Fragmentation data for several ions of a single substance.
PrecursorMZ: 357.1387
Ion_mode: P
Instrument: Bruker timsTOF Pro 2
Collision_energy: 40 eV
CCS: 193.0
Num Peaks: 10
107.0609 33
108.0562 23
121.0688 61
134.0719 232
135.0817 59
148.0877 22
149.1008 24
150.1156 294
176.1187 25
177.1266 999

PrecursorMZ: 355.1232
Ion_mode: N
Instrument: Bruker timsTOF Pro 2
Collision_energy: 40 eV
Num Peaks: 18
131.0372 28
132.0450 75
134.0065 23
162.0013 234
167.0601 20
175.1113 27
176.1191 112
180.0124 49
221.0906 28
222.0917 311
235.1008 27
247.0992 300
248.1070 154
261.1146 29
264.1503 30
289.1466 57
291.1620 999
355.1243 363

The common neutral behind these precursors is 356.1314 from 357.1387 as [M+H]+, 356.1305 from 355.1232 as [M-H]-.
Formula	C18H20N4O2S
Fragments	from the [M-H]- precursor, 180.0124 C8H6NO2S-; 176.1191 C10H14N3-; 162.0013 C8H4NOS-
Smiles	Cc1cc(C#N)ccc1S(=O)(=O)Nc1ccc(N2CCCCC2)nc1
